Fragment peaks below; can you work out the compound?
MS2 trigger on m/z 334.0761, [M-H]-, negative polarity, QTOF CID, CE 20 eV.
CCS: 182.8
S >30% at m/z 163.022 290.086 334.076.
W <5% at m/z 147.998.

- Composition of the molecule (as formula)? C16H17NO5S
- Detected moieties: carboxylic acid, amide, methoxy, benzene ring, morpholine, thiophene
- What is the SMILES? COc1ccc2cc(C(=O)N3CCOCC3CC(=O)O)sc2c1
